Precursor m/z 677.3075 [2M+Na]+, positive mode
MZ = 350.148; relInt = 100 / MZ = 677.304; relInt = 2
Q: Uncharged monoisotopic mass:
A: 327.1583
Q: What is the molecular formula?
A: C18H21N3O3
Q: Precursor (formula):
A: C36H42N6NaO6+
Q: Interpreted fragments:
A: 350.148 C18H21N3NaO3+
Q: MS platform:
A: Bruker timsTOF Pro 2
Q: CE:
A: 20 eV
Q: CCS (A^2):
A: 262.6
